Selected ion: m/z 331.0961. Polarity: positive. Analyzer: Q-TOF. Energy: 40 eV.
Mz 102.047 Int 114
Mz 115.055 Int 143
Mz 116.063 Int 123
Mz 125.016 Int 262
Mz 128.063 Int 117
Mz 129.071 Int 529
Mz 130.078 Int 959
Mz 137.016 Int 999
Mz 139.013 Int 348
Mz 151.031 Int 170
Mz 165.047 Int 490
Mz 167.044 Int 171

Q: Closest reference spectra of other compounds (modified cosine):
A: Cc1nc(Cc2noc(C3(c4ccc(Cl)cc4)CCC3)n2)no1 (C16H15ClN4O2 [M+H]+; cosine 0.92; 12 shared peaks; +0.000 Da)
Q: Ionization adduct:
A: [M+H]+
Q: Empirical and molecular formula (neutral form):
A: C16H15ClN4O2
Q: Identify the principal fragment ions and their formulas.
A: 137.016 C8H6Cl+, 130.078 C10H10+, 129.071 C10H9+
Q: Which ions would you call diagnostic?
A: 125.016 = chlorobenzyl
Q: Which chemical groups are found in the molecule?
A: benzene ring; aryl chloride
Q: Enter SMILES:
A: Cc1nc(Cc2noc(C3(c4cccc(Cl)c4)CCC3)n2)no1
Q: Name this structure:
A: 5-[1-(3-chlorophenyl)cyclobutyl]-3-[(5-methyl-1,2,4-oxadiazol-3-yl)methyl]-1,2,4-oxadiazole
